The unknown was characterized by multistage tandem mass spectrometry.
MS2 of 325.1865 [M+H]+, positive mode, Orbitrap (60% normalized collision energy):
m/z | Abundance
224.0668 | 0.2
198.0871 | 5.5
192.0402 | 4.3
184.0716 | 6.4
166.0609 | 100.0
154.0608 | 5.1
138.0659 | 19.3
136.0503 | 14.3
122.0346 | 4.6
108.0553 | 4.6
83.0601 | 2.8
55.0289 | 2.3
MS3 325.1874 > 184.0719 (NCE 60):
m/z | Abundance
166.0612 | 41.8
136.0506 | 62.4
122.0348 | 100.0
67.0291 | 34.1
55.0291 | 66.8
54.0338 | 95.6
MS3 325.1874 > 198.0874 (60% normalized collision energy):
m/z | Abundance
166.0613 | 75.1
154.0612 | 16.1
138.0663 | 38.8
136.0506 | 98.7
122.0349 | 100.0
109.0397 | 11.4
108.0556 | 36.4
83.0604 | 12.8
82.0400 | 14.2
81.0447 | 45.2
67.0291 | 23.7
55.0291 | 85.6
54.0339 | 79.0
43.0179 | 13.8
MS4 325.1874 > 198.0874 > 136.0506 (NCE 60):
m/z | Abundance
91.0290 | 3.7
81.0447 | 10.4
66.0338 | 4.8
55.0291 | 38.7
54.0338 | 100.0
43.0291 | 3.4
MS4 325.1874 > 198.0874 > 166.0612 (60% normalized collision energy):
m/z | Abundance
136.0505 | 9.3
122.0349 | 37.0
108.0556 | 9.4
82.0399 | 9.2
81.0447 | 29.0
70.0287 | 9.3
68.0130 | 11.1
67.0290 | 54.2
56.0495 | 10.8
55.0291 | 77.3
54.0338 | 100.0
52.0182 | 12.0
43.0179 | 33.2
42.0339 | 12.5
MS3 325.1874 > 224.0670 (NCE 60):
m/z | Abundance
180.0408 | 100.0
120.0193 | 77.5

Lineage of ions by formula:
C15H25N4O4+ -(C8H15NO)-> C7H10N3O3+
C15H25N4O4+ -(C7H13NO)-> C8H12N3O3+ -(C2H6O2)-> C6H6N3O+
C15H25N4O4+ -(C7H13NO)-> C8H12N3O3+ -(CH4O)-> C7H8N3O2+
C15H25N4O4+ -(C6H15N)-> C9H10N3O4+
FORMULA	C15H24N4O4
SMILES	COC(=O)c1c(NC(=O)NCCCC(C)C)nc2n1CCOC2
